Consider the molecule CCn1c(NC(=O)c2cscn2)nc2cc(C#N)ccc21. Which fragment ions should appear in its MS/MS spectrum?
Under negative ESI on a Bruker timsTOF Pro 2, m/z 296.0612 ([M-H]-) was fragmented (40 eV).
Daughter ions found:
|| m/e || INTENSITY || ion ||
|| 83.9903 || 305 || C3H2NS- ||
|| 157.0517 || 426 || C8H5N4- ||
|| 167.0366 || 129 || C9H3N4- ||
|| 182.0472 || 40 ||  ||
|| 183.0308 || 999 || C9H3N4O- ||
|| 191.0362 || 88 ||  ||
|| 192.0564 || 214 ||  ||
|| 206.0471 || 42 ||  ||
|| 210.0784 || 59 ||  ||
|| 211.0204 || 68 ||  ||
|| 212.0153 || 47 ||  ||
|| 225.0234 || 220 || C11H5N4S- ||
|| 226.0427 || 254 ||  ||
|| 234.0412 || 118 ||  ||
|| 240.0338 || 89 || C11H6N5S- ||
|| 268.0283 || 36 || C12H6N5OS- ||
